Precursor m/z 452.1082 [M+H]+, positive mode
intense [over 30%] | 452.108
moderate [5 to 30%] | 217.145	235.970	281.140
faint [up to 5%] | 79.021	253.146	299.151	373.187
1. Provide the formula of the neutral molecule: C22H22BrN5O
2. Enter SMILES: CC(C)(C)c1ccc(-c2nc3nc(CNc4ccc(Br)cc4)cc(=O)n3[nH]2)cc1
3. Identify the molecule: 5-{[(4-BROMOPHENYL)AMINO]METHYL}-2-(4-TERT-BUTYLPHENYL)-4H,7H-[1,2,4]TRIAZOLO[1,5-A]PYRIMIDIN-7-ONE
4. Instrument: Orbitrap ID-X
5. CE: NCE 20
